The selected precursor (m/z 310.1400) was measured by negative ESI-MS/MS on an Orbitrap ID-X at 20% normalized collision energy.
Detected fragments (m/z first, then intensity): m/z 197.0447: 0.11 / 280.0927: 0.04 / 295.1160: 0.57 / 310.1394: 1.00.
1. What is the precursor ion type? [M-H]-
2. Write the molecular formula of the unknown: C14H21N3O5
3. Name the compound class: Benzene and substituted derivatives / Benzoic acids and derivatives
4. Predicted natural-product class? Shikimates and Phenylpropanoids / Phenolic acids (C6-C1)
5. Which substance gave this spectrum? Leonurine
6. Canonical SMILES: Oc1c(OC)cc(C(=O)OCCCCN=C(N)N)cc1OC
